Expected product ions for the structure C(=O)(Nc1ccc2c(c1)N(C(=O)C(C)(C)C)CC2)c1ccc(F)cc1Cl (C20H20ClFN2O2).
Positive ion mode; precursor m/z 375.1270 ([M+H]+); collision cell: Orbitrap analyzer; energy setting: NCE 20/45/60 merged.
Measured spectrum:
mz 57.070 intens 629, mz 118.065 intens 37, mz 136.076 intens 193, mz 156.985 intens 178, mz 273.059 intens 20, mz 291.069 intens 183, mz 375.127 intens 999
